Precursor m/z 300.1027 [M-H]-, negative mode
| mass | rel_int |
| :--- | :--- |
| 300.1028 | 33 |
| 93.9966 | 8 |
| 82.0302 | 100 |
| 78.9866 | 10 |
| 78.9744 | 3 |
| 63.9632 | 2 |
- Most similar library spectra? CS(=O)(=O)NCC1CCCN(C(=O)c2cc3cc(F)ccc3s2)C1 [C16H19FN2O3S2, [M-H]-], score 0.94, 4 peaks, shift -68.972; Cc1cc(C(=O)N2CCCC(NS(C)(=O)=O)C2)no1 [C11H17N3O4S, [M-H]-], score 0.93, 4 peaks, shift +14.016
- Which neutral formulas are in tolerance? C12H19N3O4S (+1.2 ppm), C14H21Cl2N3 (-4.2 ppm), C14H17F2NO4 (-8.6 ppm); 43 CHNOPSFCl formulas within 10 ppm
- Which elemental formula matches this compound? C12H19N3O4S
- Annotate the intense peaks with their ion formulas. 93.9966 CH4NO2S-, 82.0302 C4H4NO-, 78.9866 CH3O2S-
- 2D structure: O=S(C)(=O)NCC1CCCCN1C(=O)c1cc(C)on1
- Instrument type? Bruker timsTOF Pro 2
- Which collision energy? 20/40/60 eV combined
- Collision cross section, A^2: 168.6
